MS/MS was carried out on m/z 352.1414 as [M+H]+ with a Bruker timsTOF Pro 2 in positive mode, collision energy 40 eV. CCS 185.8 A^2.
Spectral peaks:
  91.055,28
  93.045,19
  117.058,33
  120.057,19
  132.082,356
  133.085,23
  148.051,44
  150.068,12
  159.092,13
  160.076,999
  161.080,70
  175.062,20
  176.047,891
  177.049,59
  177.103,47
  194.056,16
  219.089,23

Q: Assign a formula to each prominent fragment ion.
177.103 C10H13N2O+, 176.047 C8H6N3O2+, 160.076 C10H10NO+, 148.051 C7H6N3O+, 132.082 C9H10N+
m/z 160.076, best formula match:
C10H10NO+
Suggest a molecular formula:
C18H17N5O3
Detected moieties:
amide, lactam, benzene ring, pyridine, pyrazole
Structure, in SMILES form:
Cn1ncc2c(O)c(C(=O)NCCN3C(=O)Cc4ccccc43)cnc21
Molecule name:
4-hydroxy-1-methyl-N-[2-(2-oxo-2,3-dihydro-1H-indol-1-yl)ethyl]-1H-pyrazolo[3,4-b]pyridine-5-carboxamide
